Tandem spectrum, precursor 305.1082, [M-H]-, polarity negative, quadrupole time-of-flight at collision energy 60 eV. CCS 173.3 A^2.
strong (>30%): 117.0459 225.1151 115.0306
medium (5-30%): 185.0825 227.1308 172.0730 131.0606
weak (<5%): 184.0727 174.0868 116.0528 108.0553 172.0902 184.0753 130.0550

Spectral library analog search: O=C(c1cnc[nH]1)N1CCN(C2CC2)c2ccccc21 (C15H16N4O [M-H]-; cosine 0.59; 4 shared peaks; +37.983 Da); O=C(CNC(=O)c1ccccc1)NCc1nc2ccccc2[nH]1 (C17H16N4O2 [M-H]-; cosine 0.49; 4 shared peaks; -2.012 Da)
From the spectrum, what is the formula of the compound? C14H18N4O2S
What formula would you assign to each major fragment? 225.1151 C13H13N4-; 185.0825 C10H9N4-; 117.0459 C7H5N2-
SMILES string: O=S(C)(=O)Nc1cccc(-c2nnc3n2CCCCC3)c1
